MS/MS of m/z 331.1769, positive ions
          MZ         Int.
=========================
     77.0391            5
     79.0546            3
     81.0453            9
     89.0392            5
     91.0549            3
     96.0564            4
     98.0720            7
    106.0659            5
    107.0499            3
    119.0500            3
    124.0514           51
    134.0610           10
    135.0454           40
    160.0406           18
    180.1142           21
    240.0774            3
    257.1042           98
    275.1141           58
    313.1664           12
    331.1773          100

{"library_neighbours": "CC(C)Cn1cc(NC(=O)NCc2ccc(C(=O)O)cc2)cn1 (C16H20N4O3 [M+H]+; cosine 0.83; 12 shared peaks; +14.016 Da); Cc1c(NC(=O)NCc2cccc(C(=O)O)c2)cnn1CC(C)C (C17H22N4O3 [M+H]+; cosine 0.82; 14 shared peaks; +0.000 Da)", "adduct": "[M+H]+", "formula": "C17H22N4O3", "rdbe": "9", "smiles": "CCC(C)n1ncc(NC(=O)NCc2cccc(C(=O)O)c2)c1C", "instrument": "Bruker timsTOF Pro 2", "collision_energy": "20/40/60 eV combined", "ccs": "182.6"}
